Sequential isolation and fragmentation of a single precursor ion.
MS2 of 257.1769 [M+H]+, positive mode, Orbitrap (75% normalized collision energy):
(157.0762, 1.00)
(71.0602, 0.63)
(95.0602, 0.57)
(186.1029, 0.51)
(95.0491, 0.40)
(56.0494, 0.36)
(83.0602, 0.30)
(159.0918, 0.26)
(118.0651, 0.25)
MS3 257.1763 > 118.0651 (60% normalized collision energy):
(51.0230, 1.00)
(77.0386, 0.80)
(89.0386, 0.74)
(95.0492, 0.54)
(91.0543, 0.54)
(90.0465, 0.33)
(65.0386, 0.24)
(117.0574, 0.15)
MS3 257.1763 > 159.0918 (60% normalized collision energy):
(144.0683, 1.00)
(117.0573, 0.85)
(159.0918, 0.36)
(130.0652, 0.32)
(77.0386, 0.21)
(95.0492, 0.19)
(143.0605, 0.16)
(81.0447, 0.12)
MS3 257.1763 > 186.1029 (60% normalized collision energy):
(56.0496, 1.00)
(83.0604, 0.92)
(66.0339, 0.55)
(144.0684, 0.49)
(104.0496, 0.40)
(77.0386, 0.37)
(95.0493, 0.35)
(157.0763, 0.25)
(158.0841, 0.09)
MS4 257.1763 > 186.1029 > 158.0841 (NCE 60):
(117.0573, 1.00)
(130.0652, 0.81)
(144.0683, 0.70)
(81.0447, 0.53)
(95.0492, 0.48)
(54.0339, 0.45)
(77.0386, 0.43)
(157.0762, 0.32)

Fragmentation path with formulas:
C15H21N4+ -(C7H13N3)-> C8H8N+
Q: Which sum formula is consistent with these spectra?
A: C15H20N4
Q: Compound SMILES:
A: CCN(c1ccccc1)c1cc(=NC)n(C)c(C)n1
Q: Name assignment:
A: N-ethyl-1,2-dimethyl-6-methylimino-N-phenylpyrimidin-4-amine
